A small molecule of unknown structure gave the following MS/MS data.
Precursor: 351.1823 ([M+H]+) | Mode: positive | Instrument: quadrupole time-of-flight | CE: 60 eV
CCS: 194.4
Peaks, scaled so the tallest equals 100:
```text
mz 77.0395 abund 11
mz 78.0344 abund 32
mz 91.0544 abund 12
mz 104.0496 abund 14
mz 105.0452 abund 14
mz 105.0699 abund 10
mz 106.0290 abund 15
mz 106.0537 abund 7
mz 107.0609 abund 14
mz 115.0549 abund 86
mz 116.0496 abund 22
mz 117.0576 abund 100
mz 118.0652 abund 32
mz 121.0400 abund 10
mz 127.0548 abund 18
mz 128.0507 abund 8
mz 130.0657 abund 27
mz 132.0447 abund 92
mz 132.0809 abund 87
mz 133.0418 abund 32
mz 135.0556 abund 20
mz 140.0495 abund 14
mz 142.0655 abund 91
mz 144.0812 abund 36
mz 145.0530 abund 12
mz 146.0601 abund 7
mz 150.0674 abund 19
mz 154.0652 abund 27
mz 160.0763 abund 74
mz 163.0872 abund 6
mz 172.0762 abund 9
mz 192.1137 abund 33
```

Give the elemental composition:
C20H22N4O2
Identify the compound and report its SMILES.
CCCNC(=O)c1ccc(N2CCC3(C2)C(=O)Nc2ccccc23)nc1
